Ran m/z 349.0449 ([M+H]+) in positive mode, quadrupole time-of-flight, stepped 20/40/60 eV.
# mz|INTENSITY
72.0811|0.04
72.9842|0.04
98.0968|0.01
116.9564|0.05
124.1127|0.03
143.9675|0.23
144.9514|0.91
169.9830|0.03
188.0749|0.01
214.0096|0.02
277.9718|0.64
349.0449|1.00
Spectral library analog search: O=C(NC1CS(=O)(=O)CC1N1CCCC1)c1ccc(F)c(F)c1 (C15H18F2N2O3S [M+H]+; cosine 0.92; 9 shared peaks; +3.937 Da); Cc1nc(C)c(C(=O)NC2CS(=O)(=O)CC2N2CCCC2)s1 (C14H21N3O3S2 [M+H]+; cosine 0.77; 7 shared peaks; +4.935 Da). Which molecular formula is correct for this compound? C13H17ClN2O3S2. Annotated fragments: 277.9718 C9H9ClNO3S2+; 144.9514 C5H2ClOS+; 143.9675 C5H3ClNS+; 116.9564 C4H2ClS+; 72.0811 C4H10N+. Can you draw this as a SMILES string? O=C(NC1CS(=O)(=O)CC1N1CCCC1)c1ccc(Cl)s1.
